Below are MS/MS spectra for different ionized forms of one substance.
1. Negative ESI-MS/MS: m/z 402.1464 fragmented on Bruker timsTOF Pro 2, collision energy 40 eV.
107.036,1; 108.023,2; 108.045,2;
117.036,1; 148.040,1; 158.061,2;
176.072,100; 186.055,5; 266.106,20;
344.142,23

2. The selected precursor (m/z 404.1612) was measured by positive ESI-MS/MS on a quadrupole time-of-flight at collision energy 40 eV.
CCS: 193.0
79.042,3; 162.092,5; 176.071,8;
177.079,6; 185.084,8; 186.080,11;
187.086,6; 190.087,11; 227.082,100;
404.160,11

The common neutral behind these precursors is 403.1537 from 402.1464 as [M-H]-, 403.1539 from 404.1612 as [M+H]+.
Empirical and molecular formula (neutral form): C23H21N3O4. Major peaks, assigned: from the [M-H]- precursor, 344.142 C21H18N3O2-; 266.106 C16H14N2O2-; 186.055 C11H8NO2-; 176.072 C10H10NO2-. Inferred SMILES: O=C(COc1ccc(N2CCCC2=O)cc1)Nc1ccc(Oc2ccncc2)cc1. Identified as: 2-[4-(2-oxopyrrolidin-1-yl)phenoxy]-N-[4-(pyridin-4-yloxy)phenyl]acetamide.
